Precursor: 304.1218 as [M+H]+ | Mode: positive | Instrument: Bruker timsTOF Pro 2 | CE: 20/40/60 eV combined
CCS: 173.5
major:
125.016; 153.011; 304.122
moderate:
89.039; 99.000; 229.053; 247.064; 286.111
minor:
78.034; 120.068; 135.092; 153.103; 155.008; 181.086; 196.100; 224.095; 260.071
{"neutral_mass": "303.1138", "precursor_ion": "C16H19ClN3O+", "neutral_losses": "H2O (water) to 286.111", "formula": "C16H18ClN3O", "groups": "amide, tertiary amine, benzene ring, pyridine, aryl chloride", "smiles": "Cc1ccc(C(=O)Nc2cc(CN(C)C)ccn2)c(Cl)c1"}
